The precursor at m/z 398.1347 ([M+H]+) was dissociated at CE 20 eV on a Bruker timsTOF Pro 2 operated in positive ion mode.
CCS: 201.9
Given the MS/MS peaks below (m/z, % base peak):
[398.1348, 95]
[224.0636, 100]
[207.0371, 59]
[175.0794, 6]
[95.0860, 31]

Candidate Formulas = C18H21F2N3O3S (+0.6 ppm), C11H24ClF3N5O3P (+4.2 ppm), C19H28NO2PS2 (-6.3 ppm), C15H25ClFN3O4S (+9.0 ppm); 141 CHNOPSFCl formulas within 10 ppm
Formula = C18H21F2N3O3S
Fragments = 224.0636 C10H8F2N3O+; 207.0371 C10H5F2N2O+; 175.0794 C8H15O2S+; 95.0860 C7H11+
Smiles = CS(=O)(=O)CC1CCC(NC(=O)c2ccn(-c3ccc(F)cc3F)n2)CC1
